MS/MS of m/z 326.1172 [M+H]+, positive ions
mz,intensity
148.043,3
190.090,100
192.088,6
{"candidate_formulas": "C12H13F2N7O2 (+0.1 ppm), C14H16F5NO2 (-0.6 ppm), C14H19N3O4S (+0.9 ppm); 56 CHNOPSFCl formulas within 10 ppm", "formula": "C14H19N3O4S", "name": "3-({[3-(furan-3-yl)-1,2,4-oxadiazol-5-yl]methyl}(propyl)amino)-1lambda6-thiolane-1,1-dione", "smiles": "CCCN(Cc1nc(-c2ccoc2)no1)C1CCS(=O)(=O)C1", "instrument": "Bruker timsTOF Pro 2", "collision_energy": "20 eV", "ccs": "174.0"}
